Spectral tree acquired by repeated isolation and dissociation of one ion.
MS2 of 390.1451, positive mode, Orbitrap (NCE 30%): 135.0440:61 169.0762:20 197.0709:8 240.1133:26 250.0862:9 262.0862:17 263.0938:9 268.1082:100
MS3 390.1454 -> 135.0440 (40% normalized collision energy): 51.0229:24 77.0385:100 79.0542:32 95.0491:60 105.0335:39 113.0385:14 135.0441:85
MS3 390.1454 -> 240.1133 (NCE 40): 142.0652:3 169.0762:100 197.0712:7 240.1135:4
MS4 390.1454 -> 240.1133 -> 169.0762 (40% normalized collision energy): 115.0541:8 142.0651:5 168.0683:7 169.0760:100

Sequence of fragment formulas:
C22H20N3O4+ -(C14H13N3O2)-> C8H7O2+
C22H20N3O4+ -(C8H6O3)-> C14H14N3O+ -(C3H5NO)-> C11H9N2+
adduct	[M+H]+
formula	C22H19N3O4
class	Indoles and derivatives / Pyridoindoles
name	Tadalafil
smiles	CN1CC(=O)N2C(Cc3c([nH]c4ccccc34)C2c2ccc3c(c2)OCO3)C1=O
